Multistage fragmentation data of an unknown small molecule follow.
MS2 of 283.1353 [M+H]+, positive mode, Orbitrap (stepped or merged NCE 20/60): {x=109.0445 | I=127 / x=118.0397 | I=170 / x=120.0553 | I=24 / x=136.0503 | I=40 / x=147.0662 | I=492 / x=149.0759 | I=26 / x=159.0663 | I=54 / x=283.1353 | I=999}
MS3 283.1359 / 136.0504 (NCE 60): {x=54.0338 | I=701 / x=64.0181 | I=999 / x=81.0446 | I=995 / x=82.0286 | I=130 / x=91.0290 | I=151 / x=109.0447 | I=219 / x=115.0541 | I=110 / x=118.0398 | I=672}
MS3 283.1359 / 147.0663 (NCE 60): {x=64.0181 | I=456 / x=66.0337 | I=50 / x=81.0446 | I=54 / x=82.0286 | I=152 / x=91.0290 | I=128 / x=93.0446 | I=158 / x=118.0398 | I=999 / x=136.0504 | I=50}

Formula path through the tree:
C16H16FN4+, minus C9H9F gives C7H7N4+
formula: C16H15FN4
smiles: Fc1ccccc1C1CCN(c2ncnc3[nH]ccc23)C1
